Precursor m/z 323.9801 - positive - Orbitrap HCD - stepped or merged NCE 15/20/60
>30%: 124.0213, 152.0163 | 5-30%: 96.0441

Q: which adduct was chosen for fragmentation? [M+H]+
Candidate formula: C12H10BrN3OS
SMILES: n1ccccc1SCC(=O)Nc1ccc(Br)cn1
What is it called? N-(5-bromo-2-pyridinyl)-2-(2-pyridinylsulfanyl)acetamide
